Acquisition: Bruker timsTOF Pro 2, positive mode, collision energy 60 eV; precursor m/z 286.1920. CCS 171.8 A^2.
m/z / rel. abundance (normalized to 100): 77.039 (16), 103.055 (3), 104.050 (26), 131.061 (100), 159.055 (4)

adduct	[M+H]+
formula	C17H23N3O
smiles	c1ccc2[nH]nc(CC(=O)N(C)C3CCCCCC3)c2c1
name	N-cycloheptyl-2-(1H-indazol-3-yl)-N-methylacetamide
